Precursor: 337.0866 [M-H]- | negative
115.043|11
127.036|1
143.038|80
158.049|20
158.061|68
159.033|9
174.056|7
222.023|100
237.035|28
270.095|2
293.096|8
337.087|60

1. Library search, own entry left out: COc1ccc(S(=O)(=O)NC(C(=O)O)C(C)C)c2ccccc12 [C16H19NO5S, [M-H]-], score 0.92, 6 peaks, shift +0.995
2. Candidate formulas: C15H18N2O5S (+0.7 ppm), C12H22ClF3O3S (+2.5 ppm), C14H23ClO5S (-4.7 ppm), C11H18N2O10 (-6.7 ppm); 95 CHNOPSFCl formulas within 10 ppm
3. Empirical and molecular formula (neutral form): C15H18N2O5S
4. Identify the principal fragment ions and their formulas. 237.035 C10H9N2O3S-, 222.023 C10H8NO3S-, 158.061 C10H8NO-
5. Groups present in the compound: carboxylic acid; methoxy; sulfonamide; benzene ring; pyridine
6. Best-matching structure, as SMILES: CCCC(NS(=O)(=O)c1ccc(OC)c2cccnc12)C(=O)O
7. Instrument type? Bruker timsTOF Pro 2
8. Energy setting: stepped 20/40/60 eV
9. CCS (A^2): 180.8
